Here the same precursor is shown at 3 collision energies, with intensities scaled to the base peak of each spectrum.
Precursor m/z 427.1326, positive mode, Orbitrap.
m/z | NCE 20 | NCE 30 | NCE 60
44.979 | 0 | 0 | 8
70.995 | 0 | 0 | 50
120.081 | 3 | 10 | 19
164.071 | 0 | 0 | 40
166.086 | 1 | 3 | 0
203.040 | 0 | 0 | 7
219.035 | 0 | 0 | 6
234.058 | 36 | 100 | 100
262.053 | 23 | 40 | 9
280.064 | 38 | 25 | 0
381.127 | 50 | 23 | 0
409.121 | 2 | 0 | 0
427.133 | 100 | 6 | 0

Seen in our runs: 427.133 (C22H23N2O5S+) tops the low-energy scan, 234.058 (C12H12NO2S+) tops the high-energy scan.
ADDUCT: [M+H]+
FRAGMENTS: 381.127 C21H21N2O3S+, 262.053 C13H12NO3S+, 234.058 C12H12NO2S+, 164.071 C9H10NO2+, 120.081 C8H10N+
FORMULA: C22H22N2O5S
SMILES: COc1ccc(-c2nc(CC(=O)NC(Cc3ccccc3)C(=O)O)cs2)cc1OC
